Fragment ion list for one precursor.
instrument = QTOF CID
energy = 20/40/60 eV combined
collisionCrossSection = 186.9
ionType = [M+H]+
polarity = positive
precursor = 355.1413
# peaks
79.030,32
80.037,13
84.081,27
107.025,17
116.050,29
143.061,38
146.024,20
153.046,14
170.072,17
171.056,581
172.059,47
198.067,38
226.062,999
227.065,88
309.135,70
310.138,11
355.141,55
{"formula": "C18H18N4O4", "groups": "carboxylic acid, amide, benzene ring, piperidine", "name": "1-[3-(pyrazine-2-amido)benzoyl]piperidine-2-carboxylic acid", "smiles": "O=C(Nc1cccc(C(=O)N2CCCCC2C(=O)O)c1)c1cnccn1"}
